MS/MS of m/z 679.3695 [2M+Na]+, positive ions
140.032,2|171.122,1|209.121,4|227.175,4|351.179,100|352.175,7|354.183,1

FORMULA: C18H24N4O2
GROUPS: amide; pyridine; pyrazole
SMILES: N(C)(Cc1ccccn1)C(=O)C1CCOC1c1cnn(C(C)C)c1
INSTRUMENT: Bruker timsTOF Pro 2
COLLISION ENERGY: 60 eV
CCS: 254.5
